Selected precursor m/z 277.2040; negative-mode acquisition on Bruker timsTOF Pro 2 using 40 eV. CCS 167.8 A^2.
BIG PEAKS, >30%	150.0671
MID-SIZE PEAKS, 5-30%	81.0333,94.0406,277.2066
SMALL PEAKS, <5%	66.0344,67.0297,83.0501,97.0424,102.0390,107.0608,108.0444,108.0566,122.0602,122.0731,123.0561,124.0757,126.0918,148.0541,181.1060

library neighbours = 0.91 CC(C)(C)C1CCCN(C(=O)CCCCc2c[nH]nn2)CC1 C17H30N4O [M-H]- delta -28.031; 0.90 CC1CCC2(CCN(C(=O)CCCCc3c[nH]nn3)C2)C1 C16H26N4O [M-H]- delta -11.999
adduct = [M-H]-
neutral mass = 278.2107
formula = C15H26N4O
precursor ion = C15H25N4O-
smiles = C(CCCC(=O)N(C)C1CCC(C)CC1)c1c[nH]nn1
